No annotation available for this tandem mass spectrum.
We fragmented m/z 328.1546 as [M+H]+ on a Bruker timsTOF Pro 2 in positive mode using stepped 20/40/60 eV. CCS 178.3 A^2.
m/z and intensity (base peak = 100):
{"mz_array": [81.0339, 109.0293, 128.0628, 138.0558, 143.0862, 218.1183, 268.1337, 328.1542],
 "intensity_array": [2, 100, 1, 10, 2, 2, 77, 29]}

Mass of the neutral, [M+H]+ basis: 328.1546 - 1.0073 = 327.1473 Da
formula_candidates=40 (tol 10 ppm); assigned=C19H21NO4; error=+0.8 ppm; rdbe=10
Major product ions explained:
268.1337 C17H18NO2+, loss of C2H4O2
138.0558 C7H8NO2+, loss of C12H14O2
109.0293 C6H5O2+, loss of C13H17NO2
Taken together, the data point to C1CN(C(=O)c2occc2C)CCC1(C(=O)OC)c1ccccc1 (C19H21NO4).
